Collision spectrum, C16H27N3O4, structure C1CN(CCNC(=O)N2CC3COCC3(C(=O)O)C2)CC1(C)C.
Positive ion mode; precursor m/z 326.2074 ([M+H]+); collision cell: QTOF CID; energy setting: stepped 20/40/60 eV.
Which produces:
strong (>30%): 326.2084 [C16H28N3O4+] 227.1040 [C10H15N2O4+] 169.1346 [C9H17N2O+]
medium (5-30%): 99.0558 [C4H7N2O+]
weak (<5%): 209.0930 [C10H13N2O3+] 181.0982 [C9H13N2O2+] 138.0557 [C7H8NO2+] 126.1283 [C8H16N+] 83.0496 [C5H7O+]
Collision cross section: 180.5
